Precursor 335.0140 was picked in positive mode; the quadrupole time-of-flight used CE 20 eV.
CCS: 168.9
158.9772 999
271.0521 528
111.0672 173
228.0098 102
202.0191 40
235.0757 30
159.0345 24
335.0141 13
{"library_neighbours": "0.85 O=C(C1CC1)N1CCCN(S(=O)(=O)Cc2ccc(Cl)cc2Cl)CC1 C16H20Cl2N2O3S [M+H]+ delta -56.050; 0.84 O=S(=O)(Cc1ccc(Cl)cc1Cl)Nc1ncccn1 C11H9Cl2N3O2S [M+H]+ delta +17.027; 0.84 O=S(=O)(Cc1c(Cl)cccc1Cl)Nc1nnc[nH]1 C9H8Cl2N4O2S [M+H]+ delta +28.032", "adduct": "[M+H]+", "candidate_formulas": "C11H12Cl2N4O2S (+2.8 ppm), C17H4ClFN4O (+2.9 ppm), C7H7F5N6S2 (-7.9 ppm), C16H12Cl2N2S (-9.3 ppm), C12H6F4N2O3S (+9.6 ppm); 116 CHNOPSFCl formulas within 10 ppm", "formula": "C11H12Cl2N4O2S", "precursor_ion": "C11H13Cl2N4O2S+", "name": "1-(3,4-dichlorophenyl)-N-methyl-N-[(4H-1,2,4-triazol-3-yl)methyl]methanesulfonamide", "smiles": "CN(Cc1nnc[nH]1)S(=O)(=O)Cc1ccc(Cl)c(Cl)c1"}
